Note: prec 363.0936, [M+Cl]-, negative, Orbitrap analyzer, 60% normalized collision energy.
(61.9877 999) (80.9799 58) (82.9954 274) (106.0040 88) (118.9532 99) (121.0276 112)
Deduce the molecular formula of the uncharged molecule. C18H20N2O2S
Identify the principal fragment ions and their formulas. 82.9954 C4H3S-, 80.9799 C4HS-
Report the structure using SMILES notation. CC1CCN(C(=O)c2cccc(NC(=O)c3cccs3)c2)CC1
